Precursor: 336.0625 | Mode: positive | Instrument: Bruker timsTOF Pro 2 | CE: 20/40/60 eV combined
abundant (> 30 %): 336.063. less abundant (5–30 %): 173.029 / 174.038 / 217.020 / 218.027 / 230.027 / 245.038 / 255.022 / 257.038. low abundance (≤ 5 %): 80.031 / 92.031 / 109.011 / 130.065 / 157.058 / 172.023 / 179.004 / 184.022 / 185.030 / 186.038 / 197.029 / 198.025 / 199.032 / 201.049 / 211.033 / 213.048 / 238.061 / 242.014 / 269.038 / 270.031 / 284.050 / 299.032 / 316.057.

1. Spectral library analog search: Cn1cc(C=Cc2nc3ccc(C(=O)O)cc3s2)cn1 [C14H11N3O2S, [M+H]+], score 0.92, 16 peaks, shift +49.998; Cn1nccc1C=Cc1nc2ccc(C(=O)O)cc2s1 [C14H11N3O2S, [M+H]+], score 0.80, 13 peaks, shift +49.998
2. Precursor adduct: [M+H]+
3. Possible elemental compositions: C12H12F3N3O3S (+0.2 ppm), C15H11F2N3O2S (+3.6 ppm), C20H14ClNS (+5.0 ppm), C13H19FNO2PS2 (-7.9 ppm); 95 CHNOPSFCl formulas within 10 ppm
4. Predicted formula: C15H11F2N3O2S
5. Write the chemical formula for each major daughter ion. 255.022 C13H7N2O2S+
6. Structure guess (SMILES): O=C(O)c1ccc2nc(C=Cc3cnn(CC(F)F)c3)sc2c1
